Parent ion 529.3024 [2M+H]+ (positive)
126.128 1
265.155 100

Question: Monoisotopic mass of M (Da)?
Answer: 264.1474
Question: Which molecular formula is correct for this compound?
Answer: C14H20N2O3
Question: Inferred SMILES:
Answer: CCC1(CO)CCCN(C(=O)c2cccc(=O)[nH]2)C1
Question: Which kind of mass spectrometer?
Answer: Bruker timsTOF Pro 2
Question: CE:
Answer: 20 eV
Question: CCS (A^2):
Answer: 221.6
